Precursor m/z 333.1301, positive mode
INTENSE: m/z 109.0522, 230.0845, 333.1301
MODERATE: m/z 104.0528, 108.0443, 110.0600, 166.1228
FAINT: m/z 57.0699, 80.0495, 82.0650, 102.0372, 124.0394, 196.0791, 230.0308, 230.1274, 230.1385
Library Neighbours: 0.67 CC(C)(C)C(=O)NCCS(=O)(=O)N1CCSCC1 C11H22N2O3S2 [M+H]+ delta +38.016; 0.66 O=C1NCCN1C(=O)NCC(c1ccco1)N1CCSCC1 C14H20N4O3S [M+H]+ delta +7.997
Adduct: [M+H]+
Formula: C14H24N2O3S2
Diagnostic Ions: 57.0699 = butyl cation
Smiles: CC(C)CS(=O)(=O)NCC(c1ccoc1)N1CCSCC1
Instrument: Orbitrap ID-X
Collision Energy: NCE 20%
